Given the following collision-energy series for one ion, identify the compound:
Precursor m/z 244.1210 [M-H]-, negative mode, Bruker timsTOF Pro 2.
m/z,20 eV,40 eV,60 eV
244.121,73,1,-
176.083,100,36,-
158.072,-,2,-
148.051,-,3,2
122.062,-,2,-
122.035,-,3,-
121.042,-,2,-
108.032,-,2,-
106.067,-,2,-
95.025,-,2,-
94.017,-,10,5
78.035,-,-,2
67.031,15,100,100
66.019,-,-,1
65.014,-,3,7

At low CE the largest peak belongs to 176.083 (C9H10N3O-); by high CE, 67.031 (C3H3N2-) is largest.
FORMULA: C12H15N5O
SMILES: O=C(c1ccn[nH]1)N1CCCC(n2cccn2)C1
